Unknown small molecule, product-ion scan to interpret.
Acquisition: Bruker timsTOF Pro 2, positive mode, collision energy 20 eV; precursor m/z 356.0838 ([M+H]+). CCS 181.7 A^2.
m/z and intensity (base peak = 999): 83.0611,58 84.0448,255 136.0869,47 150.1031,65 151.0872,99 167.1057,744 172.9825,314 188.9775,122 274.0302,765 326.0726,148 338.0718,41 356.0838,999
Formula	C15H18ClN3O3S
Smiles	Cc1cc(Cl)ccc1S(=O)(=O)NC1CCOC1c1cnn(C)c1
